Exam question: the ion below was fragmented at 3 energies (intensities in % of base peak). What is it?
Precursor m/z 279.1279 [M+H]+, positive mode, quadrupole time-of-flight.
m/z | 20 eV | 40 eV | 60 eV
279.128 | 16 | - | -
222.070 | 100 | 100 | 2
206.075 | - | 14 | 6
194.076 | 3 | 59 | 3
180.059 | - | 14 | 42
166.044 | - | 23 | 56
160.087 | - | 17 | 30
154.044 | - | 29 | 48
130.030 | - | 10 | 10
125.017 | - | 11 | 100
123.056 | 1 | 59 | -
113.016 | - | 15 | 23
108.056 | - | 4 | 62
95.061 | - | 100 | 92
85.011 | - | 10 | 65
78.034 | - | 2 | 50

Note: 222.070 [C10H12N3OS+] is the top peak at low CE, replaced by 125.017 [C5H5N2S+] once the energy is high.
- Give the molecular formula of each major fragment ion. 222.070 C10H12N3OS+; 206.075 C10H12N3S+; 194.076 C9H12N3S+; 180.059 C8H10N3S+; 166.044 C7H8N3S+; 154.044 C6H8N3S+; 125.017 C5H5N2S+; 108.056 C5H6N3+
- Which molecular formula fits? C13H18N4OS
- What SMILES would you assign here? C(Sc1nnc(C2CC2)n1C1CC1)C(=O)NCC=C
- Chemical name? 2-[(4,5-dicyclopropyl-4H-1,2,4-triazol-3-yl)sulfanyl]-N-(prop-2-en-1-yl)acetamide
